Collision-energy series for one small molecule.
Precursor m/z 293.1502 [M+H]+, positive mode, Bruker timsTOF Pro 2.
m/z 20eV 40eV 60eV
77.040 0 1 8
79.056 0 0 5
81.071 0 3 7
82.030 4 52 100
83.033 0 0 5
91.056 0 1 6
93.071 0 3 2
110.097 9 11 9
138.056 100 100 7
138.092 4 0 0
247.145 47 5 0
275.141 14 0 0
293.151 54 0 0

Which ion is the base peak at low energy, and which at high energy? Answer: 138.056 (C7H8NO2+) and 82.030 (C4H4NO+), respectively.
FORMULA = C15H20N2O4
SMILES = CCc1onc(C)c1C(=O)N1CC2CCCC2(C(=O)O)C1
